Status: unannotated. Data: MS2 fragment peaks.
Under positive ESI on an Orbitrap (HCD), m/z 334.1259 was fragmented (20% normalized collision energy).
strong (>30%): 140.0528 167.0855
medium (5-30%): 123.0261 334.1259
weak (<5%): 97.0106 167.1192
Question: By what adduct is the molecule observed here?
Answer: [M+H-H2O]+
Question: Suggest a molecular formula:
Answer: C21H21NO2S
Question: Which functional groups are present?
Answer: amide, alcohol, benzene ring, thiophene
Question: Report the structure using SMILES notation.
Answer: Cc1ccsc1C(O)CNC(=O)C(c1ccccc1)c1ccccc1
